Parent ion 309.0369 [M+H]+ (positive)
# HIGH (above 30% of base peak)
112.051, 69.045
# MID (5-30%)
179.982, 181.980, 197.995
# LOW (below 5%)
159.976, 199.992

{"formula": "C10H8ClF3N4O2", "fragments": "197.995 C6H4ClF3NO+; 179.982 C6H2ClF3N+; 112.051 C4H6N3O+", "smiles": "Cn1nc(Cn2cc(C(F)(F)F)cc(Cl)c2=O)[nH]c1=O", "instrument": "Bruker timsTOF Pro 2", "collision_energy": "60 eV", "ccs": "164.3"}
